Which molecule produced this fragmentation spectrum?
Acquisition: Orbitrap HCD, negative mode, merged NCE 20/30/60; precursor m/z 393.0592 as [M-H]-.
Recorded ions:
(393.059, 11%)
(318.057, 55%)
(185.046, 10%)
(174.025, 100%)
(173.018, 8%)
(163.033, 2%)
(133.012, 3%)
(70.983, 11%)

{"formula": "C18H14N6OS2", "smiles": "CSc1nnnn1-c1ccc(C(=O)Nc2nc(-c3ccccc3)cs2)cc1", "name": "4-[5-(methylsulfanyl)-1H-tetrazol-1-yl]-N-(4-phenyl-1,3-thiazol-2-yl)benzamide"}
